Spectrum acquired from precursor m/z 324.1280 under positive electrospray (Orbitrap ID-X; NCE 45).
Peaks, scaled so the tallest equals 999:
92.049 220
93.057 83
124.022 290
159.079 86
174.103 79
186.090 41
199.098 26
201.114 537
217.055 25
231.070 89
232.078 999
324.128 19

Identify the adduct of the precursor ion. [M+H]+. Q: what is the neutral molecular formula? C17H17N5S. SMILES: Cc1ccc(N2CCn3c(SCc4ccccn4)nnc32)cc1.
